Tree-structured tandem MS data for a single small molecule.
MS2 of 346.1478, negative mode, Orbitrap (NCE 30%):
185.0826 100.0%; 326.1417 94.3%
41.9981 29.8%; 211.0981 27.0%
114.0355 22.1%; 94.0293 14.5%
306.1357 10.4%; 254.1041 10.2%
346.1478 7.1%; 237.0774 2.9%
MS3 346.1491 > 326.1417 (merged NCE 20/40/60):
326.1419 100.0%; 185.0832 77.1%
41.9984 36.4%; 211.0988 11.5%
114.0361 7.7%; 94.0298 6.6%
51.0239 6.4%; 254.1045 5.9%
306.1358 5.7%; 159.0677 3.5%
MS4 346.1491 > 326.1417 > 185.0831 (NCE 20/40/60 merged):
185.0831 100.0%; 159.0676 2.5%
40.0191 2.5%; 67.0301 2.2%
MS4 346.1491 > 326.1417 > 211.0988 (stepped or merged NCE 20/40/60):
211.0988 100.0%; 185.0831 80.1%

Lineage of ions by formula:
C17H18F2N5O- -(FH)-> C17H17FN5O- -(C7H8FNO)-> C10H9N4-
C17H18F2N5O- -(FH)-> C17H17FN5O- -(C5H6FNO)-> C12H11N4-
ADDUCT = [M-H]-
FORMULA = C17H19F2N5O
SMILES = C=CCC(F)(F)C(=O)N1CCN(c2cc(-c3cccnc3)[nH]n2)CC1
